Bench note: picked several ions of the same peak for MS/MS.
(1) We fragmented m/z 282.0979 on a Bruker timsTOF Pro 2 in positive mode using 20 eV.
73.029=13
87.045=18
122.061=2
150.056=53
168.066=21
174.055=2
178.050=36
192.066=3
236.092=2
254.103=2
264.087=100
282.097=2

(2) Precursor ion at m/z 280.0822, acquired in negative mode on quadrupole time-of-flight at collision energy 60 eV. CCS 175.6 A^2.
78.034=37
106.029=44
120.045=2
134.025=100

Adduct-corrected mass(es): 281.0906 from 282.0979 as [M+H]+, 281.0895 from 280.0822 as [M-H]-.
Question: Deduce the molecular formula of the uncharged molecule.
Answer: C13H15NO6
Question: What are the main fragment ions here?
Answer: from the [M-H]- precursor, 134.025 C7H4NO2-; 106.029 C6H4NO-
Question: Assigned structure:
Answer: COc1ccc(NC(=O)C2COCCO2)c(C(=O)O)c1
Question: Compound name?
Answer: 2-(1,4-dioxane-2-amido)-5-methoxybenzoic acid
